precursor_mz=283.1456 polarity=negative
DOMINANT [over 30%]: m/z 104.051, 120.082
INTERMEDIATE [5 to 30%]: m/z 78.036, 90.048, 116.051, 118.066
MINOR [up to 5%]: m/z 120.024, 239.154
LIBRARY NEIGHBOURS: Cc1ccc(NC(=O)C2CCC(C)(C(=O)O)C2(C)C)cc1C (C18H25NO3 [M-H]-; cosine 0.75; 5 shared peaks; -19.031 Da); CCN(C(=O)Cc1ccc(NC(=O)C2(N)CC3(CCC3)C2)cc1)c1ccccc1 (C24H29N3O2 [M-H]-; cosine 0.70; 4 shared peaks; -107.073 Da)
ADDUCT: [M-H]-
FORMULA: C17H20N2O2
SMILES: CCC(c1ccncc1)N(C)Cc1cccc(C(=O)O)c1
INSTRUMENT: Bruker timsTOF Pro 2
COLLISION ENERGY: 40 eV
CCS: 176.6
